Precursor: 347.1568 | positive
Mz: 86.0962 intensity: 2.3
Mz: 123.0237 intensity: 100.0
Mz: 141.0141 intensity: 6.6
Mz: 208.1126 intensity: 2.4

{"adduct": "[M+H]+", "formula": "C19H20F2N2O2", "fragments": "123.0237 C7H4FO+", "name": "2-fluoro-N-{3-[(2-fluorobenzoyl)amino]-2,2-dimethylpropyl}benzamide", "smiles": "CC(C)(CNC(=O)c1ccccc1F)CNC(=O)c1ccccc1F", "instrument": "Orbitrap ID-X", "collision_energy": "60% (normalized)"}
